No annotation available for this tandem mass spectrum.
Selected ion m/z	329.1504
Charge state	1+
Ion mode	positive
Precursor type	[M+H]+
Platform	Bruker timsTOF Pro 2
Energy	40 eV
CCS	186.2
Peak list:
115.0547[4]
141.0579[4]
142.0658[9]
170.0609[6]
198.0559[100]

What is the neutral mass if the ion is [M+H]+? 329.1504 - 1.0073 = 328.1431 Da.
Entry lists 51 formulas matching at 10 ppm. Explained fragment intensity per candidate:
C9H22FN6O4P +2.1 ppm, 94%
C18H20N2O4 +2.5 ppm, 100%
C11H17FN8O3 +7.2 ppm, 95%
Note: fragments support C18H20N2O4 best. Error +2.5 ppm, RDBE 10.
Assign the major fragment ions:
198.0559 C12H8NO2+, loss of C6H13NO2
170.0609 C11H8NO+, loss of C7H13NO3
142.0658 C10H8N+, loss of C8H13NO4
141.0579 C10H7N+, loss of C8H14NO4
The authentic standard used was 2-(methoxymethyl)-4-[4-(pyridin-3-yloxy)benzoyl]morpholine, C18H20N2O4, SMILES COCC1CN(C(=O)c2ccc(Oc3cccnc3)cc2)CCO1.
Other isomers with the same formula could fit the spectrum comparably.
